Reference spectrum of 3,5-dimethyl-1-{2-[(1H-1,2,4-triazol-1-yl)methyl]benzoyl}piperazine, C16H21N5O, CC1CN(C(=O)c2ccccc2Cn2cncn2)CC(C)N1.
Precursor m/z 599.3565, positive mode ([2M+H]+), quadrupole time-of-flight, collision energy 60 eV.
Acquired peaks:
MZ = 112.1002 119.0493 148.0751 159.0547 186.0677 213.1402 231.1512
Relative intensity = 0.07 0.25 0.10 0.10 0.61 0.08 1.00
ion = [C6H12N2+] [C8H7O+] [C9H10NO+] - [C10H8N3O+] [C14H17N2+] [C14H19N2O+]
Ion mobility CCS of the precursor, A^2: 241.3
